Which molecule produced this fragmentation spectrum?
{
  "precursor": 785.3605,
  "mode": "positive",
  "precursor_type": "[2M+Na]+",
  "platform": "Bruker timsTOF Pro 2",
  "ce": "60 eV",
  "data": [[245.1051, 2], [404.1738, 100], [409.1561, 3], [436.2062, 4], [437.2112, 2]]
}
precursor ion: C44H48F2N6NaO4+
formula: C22H24FN3O2
rdbe: 12
groups: amide, lactam, tertiary amine, benzene ring, piperazine, aryl fluoride
name: 3-[4-(3-fluoro-4-methylbenzoyl)piperazin-1-yl]-2,3,4,5-tetrahydro-1H-1-benzazepin-2-one
smiles: Cc1ccc(C(=O)N2CCN(C3CCc4ccccc4NC3=O)CC2)cc1F
